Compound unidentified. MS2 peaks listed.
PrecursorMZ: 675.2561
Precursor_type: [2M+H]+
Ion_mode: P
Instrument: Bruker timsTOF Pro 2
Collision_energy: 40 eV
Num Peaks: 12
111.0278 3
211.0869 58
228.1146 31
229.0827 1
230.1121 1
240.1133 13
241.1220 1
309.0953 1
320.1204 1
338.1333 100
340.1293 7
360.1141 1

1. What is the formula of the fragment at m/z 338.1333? C19H20N3OS+
2. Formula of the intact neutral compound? C19H19N3OS
3. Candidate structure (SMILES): O=C(NCCc1cccs1)c1cc(C2CC2)nn1-c1ccccc1
